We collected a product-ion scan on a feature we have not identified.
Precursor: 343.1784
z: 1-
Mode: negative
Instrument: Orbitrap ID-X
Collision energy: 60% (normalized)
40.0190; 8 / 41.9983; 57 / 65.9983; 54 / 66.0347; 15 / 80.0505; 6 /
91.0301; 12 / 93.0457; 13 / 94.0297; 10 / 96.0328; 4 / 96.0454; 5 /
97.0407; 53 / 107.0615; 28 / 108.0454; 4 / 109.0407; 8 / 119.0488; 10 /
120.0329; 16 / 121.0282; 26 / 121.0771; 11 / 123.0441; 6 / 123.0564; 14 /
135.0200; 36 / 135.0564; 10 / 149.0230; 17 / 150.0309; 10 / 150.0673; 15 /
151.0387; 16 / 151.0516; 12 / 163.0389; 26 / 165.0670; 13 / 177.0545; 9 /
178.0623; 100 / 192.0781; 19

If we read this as [M-H]-, the neutral should be 343.1784 + 1.0073 = 344.1857 Da.
A 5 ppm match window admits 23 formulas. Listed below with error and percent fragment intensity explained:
C11H24N10OS +0.4 ppm, 60%
C15H25FN4O4 -0.9 ppm, 100%
C16H29N2O4P -2.4 ppm, 61%
C18H24N4O3 +2.4 ppm, 100%
C13H25ClN8O +4.9 ppm, 86%
Tie-break: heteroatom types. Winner C18H24N4O3 (+2.4 ppm, RDBE 9); runner-up C15H25FN4O4 needs more element kinds.
So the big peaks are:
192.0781 C9H10N3O2-, loss of C9H13NO
178.0623 C8H8N3O2-, loss of C10H15NO
163.0389 C7H5N3O2-, loss of C11H18NO
151.0387 C6H5N3O2-, loss of C12H18NO
149.0230 C6H3N3O2-, loss of C12H20NO
135.0200 C6H3N2O2-, loss of C12H20N2O
121.0282 C5H3N3O-, loss of C13H20NO2
66.0347 C4H4N-, loss of C14H19N3O3
41.9983 CNO-, loss of C17H23N3O2; cyanate
Verdict: CCc1noc2nc(C)n(CC(=O)NCCC3=CCCCC3)c(=O)c12 (formula C18H24N4O3).
